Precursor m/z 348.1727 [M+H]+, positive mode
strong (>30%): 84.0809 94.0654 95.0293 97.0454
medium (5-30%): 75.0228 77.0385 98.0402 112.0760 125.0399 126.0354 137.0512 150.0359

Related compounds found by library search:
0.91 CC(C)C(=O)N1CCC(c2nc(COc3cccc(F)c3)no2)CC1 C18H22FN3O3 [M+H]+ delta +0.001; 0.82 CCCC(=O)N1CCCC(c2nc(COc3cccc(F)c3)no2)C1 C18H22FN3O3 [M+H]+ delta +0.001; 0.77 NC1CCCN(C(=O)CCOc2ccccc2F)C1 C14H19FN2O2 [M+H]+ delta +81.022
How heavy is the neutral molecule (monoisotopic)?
347.1645
Formula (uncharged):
C18H22FN3O3
Can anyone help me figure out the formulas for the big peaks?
97.0454 C6H6F+; 95.0293 C6H4F+; 94.0654 C6H8N+; 84.0809 C5H10N+; 77.0385 C6H5+
Anyone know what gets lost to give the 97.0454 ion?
C12H17N3O3
Characteristic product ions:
84.0809 = tetrahydropyridinium (piperidine type); 77.0385 = phenyl
Identify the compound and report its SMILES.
CC(C)C(=O)N1CCC(c2nc(COc3ccc(F)cc3)no2)CC1
Instrument:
Bruker timsTOF Pro 2
Energy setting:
60 eV
CCS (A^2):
174.6
